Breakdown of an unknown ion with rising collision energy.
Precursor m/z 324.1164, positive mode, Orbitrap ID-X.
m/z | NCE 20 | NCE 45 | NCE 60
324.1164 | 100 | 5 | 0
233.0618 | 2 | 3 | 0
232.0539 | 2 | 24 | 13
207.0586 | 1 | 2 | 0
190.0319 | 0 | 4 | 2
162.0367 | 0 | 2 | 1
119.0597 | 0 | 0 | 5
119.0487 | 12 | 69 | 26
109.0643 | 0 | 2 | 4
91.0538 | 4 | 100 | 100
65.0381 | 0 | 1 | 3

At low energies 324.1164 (C18H18N3OS+) dominates the spectrum; 91.0538 (C7H7+) does so at high energies.
Question: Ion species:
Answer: [M+H]+
Question: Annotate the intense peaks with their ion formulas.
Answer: 232.0539 C11H10N3OS+, 119.0487 C8H7O+, 91.0538 C7H7+
Question: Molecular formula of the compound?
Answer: C18H17N3OS
Question: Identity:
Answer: [4-amino-2-(benzylamino)-1,3-thiazol-5-yl](4-methylphenyl)methanone
Question: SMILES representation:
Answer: Cc1ccc(C(=O)c2sc(NCc3ccccc3)nc2N)cc1
